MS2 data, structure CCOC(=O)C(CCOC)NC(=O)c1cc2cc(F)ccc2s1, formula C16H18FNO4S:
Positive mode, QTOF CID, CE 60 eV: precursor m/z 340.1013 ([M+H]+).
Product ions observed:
ions = [(178.9968,1000),(151.0019,711),(107.0299,570),(178.0133,77),(204.0286,34)]
Collision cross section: 178.0
